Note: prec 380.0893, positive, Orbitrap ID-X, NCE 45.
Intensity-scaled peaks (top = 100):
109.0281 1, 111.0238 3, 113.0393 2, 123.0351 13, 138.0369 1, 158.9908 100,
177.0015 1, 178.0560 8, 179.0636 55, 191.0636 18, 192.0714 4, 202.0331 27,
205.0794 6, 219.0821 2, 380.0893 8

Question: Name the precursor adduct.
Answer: [M+H]+
Question: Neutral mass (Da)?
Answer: 379.0824
Question: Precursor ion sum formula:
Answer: C17H19FN3O2S2+
Question: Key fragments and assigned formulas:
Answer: 202.0331 C8H9FNO2S+, 179.0636 C9H11N2S+, 158.9908 C6H4FO2S+
Question: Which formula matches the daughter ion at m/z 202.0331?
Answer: C8H9FNO2S+
Question: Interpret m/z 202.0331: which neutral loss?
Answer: C9H10N2S
Question: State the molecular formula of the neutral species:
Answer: C17H18FN3O2S2
Question: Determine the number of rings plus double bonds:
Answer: 10
Question: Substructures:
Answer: sulfonamide; benzene ring; thiophene; pyrazole; aryl fluoride
Question: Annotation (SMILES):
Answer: Cc1nn(CCNS(=O)(=O)c2ccccc2F)c(C)c1-c1cccs1
